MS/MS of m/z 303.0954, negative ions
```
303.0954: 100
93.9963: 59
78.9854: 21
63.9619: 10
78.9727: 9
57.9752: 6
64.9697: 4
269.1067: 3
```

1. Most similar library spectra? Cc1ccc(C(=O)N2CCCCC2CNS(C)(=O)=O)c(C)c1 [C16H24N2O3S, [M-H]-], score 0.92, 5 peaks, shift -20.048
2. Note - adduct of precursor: [M-H]-
3. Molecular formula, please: C11H20N4O2S2
4. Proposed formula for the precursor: C11H19N4O2S2-
5. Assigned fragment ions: 93.9963 CH4NO2S-, 78.9854 CH3O2S-, 78.9727 HNO2S-, 64.9697 HO2S-, 63.9619 O2S-, 57.9752 CNS-
6. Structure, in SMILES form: CC(C)c1nsc(CN2CCC(NS(C)(=O)=O)C2)n1
7. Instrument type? Orbitrap ID-X
8. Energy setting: NCE 20/45/60 merged
